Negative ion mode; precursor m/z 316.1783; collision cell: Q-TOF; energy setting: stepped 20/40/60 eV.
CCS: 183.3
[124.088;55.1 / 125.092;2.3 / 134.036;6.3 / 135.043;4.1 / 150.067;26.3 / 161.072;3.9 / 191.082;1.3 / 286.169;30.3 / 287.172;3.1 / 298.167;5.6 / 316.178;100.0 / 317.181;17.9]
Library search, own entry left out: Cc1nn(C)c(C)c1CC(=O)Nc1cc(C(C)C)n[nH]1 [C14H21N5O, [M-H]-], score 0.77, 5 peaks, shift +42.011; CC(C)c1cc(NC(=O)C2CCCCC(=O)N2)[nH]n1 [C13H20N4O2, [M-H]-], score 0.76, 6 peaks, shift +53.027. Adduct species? [M-H]-. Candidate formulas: C16H23N5O2 (+1.3 ppm), C14H28N3O3P (-3.9 ppm), C14H22F3N5 (+9.0 ppm); 15 CHNOPSFCl formulas within 10 ppm. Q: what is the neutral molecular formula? C16H23N5O2. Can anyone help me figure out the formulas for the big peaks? 298.167 C16H20N5O-, 286.169 C15H20N5O-, 150.067 C7H8N3O-, 134.036 C6H4N3O-, 124.088 C6H10N3-. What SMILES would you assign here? Cc1c(C2OCCC2C(=O)Nc2cc(C(C)C)n[nH]2)cnn1C.
